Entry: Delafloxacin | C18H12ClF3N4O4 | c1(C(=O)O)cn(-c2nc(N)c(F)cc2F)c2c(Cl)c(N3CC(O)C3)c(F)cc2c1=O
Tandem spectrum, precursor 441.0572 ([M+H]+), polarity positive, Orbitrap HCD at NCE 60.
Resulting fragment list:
296.0199=609
297.0347=191
303.0246=469
304.0084=240
309.0592=191
311.0289=350
315.0490=515
323.0318=564
331.0196=253
351.0252=201
359.0144=599
379.0208=1000
